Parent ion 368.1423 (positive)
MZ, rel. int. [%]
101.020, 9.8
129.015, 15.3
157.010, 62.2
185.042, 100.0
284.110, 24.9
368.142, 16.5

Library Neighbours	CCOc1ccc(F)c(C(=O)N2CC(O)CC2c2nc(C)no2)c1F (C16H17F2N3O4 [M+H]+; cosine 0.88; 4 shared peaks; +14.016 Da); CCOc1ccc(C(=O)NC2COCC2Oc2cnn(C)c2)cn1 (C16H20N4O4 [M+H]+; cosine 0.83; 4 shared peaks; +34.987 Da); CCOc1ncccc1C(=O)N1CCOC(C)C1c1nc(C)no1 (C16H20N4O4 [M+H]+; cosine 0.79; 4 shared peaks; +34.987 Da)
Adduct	[M+H]+
Candidate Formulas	C14H20F3N3O5 (-1.3 ppm), C17H19F2N3O4 (+1.8 ppm), C12H23ClFN7OS (-1.9 ppm), C13H26N3O5PS (+5.3 ppm), C22H19F2NO2 (-9.2 ppm); 88 CHNOPSFCl formulas within 10 ppm
Formula	C17H19F2N3O4
Fragments	284.110 C14H16F2NO3+; 185.042 C9H7F2O2+; 157.010 C7H3F2O2+; 129.015 C6H3F2O+; 101.020 C5H3F2+
Smiles	CCOc1ccc(F)c(C(=O)N2CC(OC)CC2c2nnc(C)o2)c1F
Instrument	Bruker timsTOF Pro 2
Collision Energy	stepped 20/40/60 eV
Ccs	183.2
